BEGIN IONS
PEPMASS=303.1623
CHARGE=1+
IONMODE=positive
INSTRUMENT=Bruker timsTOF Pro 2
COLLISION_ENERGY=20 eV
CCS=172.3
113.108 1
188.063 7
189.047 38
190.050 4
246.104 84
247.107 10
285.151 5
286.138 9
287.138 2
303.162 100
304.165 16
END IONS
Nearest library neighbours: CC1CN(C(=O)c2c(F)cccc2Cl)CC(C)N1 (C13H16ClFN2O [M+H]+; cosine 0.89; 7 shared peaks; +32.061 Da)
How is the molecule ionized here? [M+H]+
Possible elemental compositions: C15H26O4S (-0.5 ppm), C16H19FN4O (+2.4 ppm), C10H21F3N4O3 (-5.1 ppm); 23 CHNOPSFCl formulas within 10 ppm
State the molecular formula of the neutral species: C16H19FN4O
Peak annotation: 286.138 C16H17FN3O+; 246.104 C13H13FN3O+; 189.047 C10H6FN2O+
In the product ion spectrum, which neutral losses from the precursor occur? H3N (ammonia) to 286.138
Inferred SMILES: CC1CN(C(=O)c2ccn(-c3ccccc3F)n2)CC(C)N1
